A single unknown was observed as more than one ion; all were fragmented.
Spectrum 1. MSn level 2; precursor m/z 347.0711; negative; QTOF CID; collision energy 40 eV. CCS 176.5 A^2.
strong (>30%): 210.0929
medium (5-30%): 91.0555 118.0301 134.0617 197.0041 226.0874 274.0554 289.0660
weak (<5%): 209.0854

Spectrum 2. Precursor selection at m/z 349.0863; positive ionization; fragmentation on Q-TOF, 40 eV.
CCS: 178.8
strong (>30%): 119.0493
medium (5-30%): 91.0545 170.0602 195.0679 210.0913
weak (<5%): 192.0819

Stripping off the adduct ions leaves 348.0784 from 347.0711 as [M-H]-, 348.0790 from 349.0863 as [M+H]+.
1. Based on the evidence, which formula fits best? C16H16N2O5S
2. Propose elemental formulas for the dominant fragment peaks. from the [M-H]- precursor, 289.0660 C14H13N2O3S-; 274.0554 C14H12NO3S-; 210.0929 C14H12NO-; 197.0041 C7H5N2O3S-; 134.0617 C8H8NO-
3. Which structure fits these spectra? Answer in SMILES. Cc1ccccc1C(=O)Nc1cccc(S(=O)(=O)NCC(=O)O)c1
